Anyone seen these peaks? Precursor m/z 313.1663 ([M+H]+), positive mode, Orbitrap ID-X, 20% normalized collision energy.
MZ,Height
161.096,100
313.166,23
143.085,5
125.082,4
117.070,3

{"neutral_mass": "312.1586", "candidate_formulas": "C8H22FN8O2P (+0.9 ppm), C17H20N4O2 (+1.3 ppm), C14H24ClF3N2 (+3.2 ppm); 15 CHNOPSFCl formulas within 5 ppm", "formula": "C17H20N4O2", "precursor_ion": "C17H21N4O2+", "groups": "amide; benzene ring", "smiles": "O=C(N1CC(n2nccn2)C1)C1(c2ccccc2)CCOCC1"}
